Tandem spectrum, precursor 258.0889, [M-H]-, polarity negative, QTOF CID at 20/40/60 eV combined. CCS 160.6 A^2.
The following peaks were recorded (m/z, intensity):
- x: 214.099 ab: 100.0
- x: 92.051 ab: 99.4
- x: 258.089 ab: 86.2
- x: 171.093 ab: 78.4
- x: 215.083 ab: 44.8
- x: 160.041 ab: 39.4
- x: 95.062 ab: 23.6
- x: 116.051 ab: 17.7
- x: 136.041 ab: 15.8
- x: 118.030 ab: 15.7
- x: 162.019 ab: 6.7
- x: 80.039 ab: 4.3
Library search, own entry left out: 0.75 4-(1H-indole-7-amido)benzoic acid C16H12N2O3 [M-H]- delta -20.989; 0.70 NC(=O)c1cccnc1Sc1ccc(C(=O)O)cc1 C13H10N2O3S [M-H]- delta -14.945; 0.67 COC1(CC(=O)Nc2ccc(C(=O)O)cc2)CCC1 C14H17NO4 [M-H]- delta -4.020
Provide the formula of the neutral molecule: C13H13N3O3
Annotated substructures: carboxylic acid; amide; benzene ring; pyrazole
Identity: 4-(5-ethyl-1H-pyrazole-3-amido)benzoic acid
Proposed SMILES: CCc1cc(C(=O)Nc2ccc(C(=O)O)cc2)n[nH]1
